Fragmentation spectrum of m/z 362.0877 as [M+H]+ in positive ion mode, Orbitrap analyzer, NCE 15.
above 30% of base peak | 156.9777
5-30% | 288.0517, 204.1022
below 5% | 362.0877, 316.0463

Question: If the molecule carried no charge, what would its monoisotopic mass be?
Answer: 361.0806
Question: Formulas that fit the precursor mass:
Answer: C18H19NO3S2 (-0.6 ppm), C11H16F4N3O4P (-2.9 ppm), C15H20FNO4S2 (-3.8 ppm), C13H14F3N5O2S (-4.5 ppm); 55 CHNOPSFCl formulas within 5 ppm
Question: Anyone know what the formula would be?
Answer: C18H19NO3S2
Question: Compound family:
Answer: Amino acids, peptides, and analogues
Question: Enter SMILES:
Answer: CCOC(=O)C1Cc2ccccc2CN1C(=O)c1ccc(SC)s1
